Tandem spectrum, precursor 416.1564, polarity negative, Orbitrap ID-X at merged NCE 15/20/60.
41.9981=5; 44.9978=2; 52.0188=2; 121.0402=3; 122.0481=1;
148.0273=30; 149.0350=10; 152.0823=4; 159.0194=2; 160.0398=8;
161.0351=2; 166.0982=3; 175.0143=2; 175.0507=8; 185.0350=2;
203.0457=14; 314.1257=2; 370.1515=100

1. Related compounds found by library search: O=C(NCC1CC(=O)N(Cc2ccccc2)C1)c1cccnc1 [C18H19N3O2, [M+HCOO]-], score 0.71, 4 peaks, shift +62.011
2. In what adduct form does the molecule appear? [M+HCOO]-
3. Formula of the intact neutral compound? C18H21N5O4
4. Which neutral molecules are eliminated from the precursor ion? CH2O2 (formic acid from the adduct) to 370.1515
5. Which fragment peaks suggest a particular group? 41.9981 = cyanate
6. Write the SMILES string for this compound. Cc1noc(C2CCN(C(=O)Nc3ccc4c(c3)NC(=O)C(C)O4)CC2)n1
